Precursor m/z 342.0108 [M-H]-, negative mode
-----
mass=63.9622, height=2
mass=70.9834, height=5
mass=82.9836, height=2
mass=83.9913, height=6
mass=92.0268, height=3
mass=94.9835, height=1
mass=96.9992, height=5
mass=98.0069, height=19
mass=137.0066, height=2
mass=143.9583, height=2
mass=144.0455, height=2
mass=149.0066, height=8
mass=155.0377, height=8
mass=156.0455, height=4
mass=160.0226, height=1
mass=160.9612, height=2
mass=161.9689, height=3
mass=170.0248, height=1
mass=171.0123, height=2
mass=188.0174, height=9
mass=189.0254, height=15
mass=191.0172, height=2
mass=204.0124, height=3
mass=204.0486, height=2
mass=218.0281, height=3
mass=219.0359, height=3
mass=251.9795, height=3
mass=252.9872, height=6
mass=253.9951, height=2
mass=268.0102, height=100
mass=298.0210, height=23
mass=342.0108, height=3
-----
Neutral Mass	343.0184
Formula	C13H13NO6S2
Precursor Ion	C13H12NO6S2-
Smiles	c1c(S(=O)(=O)Nc2ccsc2)cc(OC)c(OC)c1C(=O)O
Instrument	Orbitrap ID-X, MSn scans merged into one pseudo-MS2
Collision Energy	NCE 15/20/40/60 merged
